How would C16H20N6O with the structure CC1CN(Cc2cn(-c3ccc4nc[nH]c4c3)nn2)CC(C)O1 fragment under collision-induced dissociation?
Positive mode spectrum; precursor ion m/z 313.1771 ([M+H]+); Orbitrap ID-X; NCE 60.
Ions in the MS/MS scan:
ProductMz | height | assignment
170.071 | 100 | 
143.060 | 51 | 
134.060 | 48 | 
128.107 | 23 | C7H14NO+
116.049 | 20 | 
153.044 | 16 | 
157.063 | 11 | 
70.065 | 10 | C4H8N+
